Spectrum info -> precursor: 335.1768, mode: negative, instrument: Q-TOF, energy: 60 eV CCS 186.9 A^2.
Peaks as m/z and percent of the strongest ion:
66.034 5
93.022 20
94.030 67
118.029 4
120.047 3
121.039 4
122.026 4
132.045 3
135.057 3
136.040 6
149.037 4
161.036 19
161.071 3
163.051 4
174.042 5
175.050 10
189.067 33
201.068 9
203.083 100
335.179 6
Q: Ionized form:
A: [M-H]-
Q: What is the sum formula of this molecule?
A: C21H24N2O2
Q: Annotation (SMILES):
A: O=C(c1cc[nH]c(=O)c1)N1CCCC1CC1CCCc2ccccc21
